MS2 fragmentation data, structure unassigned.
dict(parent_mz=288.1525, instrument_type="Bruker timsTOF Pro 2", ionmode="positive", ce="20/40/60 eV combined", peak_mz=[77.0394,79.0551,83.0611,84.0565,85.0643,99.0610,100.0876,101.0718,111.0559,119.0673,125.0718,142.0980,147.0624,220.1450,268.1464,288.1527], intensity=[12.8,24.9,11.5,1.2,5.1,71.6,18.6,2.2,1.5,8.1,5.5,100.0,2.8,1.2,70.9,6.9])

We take [M+H]+, so the intact neutral weighs 288.1525 - 1.0073 = 287.1452 Da.
formula_candidates=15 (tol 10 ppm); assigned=C13H19F2N3O2; error=+2.4 ppm; rdbe=5
Peak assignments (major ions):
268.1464 C13H19FN3O2+, loss of hydrogen fluoride (FH)
142.0980 C6H12N3O+, loss of C7H8F2O
119.0673 C6H9F2+, loss of C7H11N3O2
100.0876 C4H10N3+, loss of C9H10F2O2
99.0610 C6H8F+, loss of C7H12FN3O2
85.0643 C5H9O+, loss of C8H11F2N3O
83.0611 C4H7N2+, loss of C9H13F2NO2
Fragment-to-structure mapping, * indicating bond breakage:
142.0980 *N(C)CCc1noc(C)n1
119.0673 *C1CCCC(F)(F)C1
The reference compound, Cc1nc(CCN(C)C(=O)C2CCCC(F)(F)C2)no1, has the formula C13H19F2N3O2.
